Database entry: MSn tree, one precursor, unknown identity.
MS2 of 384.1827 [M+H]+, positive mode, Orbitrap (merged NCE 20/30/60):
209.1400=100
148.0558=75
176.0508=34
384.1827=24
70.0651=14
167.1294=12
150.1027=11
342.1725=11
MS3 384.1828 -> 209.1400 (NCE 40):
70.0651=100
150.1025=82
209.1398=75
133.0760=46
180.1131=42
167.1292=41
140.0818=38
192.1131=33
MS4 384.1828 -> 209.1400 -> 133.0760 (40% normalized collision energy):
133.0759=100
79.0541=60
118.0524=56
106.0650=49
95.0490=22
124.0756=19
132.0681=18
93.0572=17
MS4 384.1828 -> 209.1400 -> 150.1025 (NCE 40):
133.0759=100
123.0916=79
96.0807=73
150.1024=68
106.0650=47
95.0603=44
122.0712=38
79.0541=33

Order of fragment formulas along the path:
C20H23FN5O2+ -(C10H6FNO)-> C10H17N4O+ -(C2H8N2O)-> C8H9N2+
C20H23FN5O2+ -(C10H6FNO)-> C10H17N4O+ -(C2H5NO)-> C8H12N3+
{"formula": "C20H22FN5O2", "smiles": "CC(=O)Nc1cn[nH]c1C1CCCN(C(=O)Cc2c[nH]c3cc(F)ccc23)C1"}
